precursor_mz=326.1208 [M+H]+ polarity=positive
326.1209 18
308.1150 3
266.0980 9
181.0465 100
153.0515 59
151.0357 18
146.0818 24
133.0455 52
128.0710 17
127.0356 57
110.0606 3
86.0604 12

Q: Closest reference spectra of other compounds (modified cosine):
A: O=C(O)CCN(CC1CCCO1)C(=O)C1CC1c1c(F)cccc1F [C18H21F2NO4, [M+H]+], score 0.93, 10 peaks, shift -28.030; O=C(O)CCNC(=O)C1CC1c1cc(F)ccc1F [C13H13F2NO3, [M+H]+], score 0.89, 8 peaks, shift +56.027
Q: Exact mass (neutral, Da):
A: 325.1126
Q: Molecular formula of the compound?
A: C16H17F2NO4
Q: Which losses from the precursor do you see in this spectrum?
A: C2H4O2 (acetic acid) to 266.0980
Q: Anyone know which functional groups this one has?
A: carboxylic acid, amide, benzene ring, morpholine, aryl fluoride
Q: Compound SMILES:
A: C1(CC(=O)O)CN(C(=O)C2CC2c2cc(F)ccc2F)CCO1
Q: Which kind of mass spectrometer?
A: Bruker timsTOF Pro 2
Q: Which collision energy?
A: stepped 20/40/60 eV
Q: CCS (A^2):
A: 169.6
